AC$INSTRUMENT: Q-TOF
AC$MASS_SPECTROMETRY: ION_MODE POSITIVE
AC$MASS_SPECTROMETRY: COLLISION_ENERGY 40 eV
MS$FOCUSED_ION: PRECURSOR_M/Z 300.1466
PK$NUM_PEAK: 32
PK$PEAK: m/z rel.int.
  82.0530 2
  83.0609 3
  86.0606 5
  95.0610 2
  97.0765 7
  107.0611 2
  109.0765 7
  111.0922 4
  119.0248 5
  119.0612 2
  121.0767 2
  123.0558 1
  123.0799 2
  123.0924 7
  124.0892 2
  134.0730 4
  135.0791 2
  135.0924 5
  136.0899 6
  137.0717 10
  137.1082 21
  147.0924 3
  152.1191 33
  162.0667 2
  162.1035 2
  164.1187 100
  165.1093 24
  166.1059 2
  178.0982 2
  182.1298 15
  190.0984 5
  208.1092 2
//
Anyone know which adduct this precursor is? [M+H]+. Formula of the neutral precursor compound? C15H17N5O2. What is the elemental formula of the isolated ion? C15H18N5O2+. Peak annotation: 164.1187 C9H14N3+; 152.1191 C8H14N3+; 137.1082 C8H13N2+. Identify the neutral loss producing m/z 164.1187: C6H4N2O2. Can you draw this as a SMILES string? CCn1ccnc1C1OCCC1NC(=O)c1cc(C#N)c[nH]1.
